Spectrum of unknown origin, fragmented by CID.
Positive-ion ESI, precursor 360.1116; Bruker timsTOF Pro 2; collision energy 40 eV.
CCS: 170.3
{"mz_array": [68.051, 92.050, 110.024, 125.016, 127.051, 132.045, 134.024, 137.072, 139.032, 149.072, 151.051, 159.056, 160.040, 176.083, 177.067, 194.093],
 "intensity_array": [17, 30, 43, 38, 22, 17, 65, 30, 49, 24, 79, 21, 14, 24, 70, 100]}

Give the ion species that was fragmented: [M+H]+. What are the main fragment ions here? 194.093 C9H12N3O2+, 177.067 C9H9N2O2+, 139.032 C8H8Cl+, 134.024 C7H4NO2+, 110.024 C5H4NO2+. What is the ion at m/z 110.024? C5H4NO2+. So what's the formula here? C18H18ClN3O3. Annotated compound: 5-{2-[3-(4-chlorophenyl)propanoyl]-2-azabicyclo[2.1.1]hexan-5-yl}-1,3-oxazole-4-carboxamide. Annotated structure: NC(=O)c1ncoc1C1C2CC1N(C(=O)CCc1ccc(Cl)cc1)C2.
